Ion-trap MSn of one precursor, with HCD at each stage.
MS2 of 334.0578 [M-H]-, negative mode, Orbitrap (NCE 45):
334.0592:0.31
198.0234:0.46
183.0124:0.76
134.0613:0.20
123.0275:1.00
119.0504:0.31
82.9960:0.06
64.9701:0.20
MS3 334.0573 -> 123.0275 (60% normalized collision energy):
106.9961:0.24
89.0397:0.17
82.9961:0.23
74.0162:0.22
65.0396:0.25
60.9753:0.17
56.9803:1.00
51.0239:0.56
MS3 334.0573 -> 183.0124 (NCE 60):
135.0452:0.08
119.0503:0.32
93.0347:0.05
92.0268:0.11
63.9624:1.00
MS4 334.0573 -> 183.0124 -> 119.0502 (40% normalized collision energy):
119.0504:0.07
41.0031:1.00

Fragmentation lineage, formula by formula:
C16H16NO3S2- -(C9H9NO3S)-> C7H7S-
C16H16NO3S2- -(C8H9NS)-> C8H7O3S- -(O2S)-> C8H7O-
formula: C16H17NO3S2
smiles: CC(=O)c1cccc(S(=O)(=O)NCC2(c3cccs3)CC2)c1
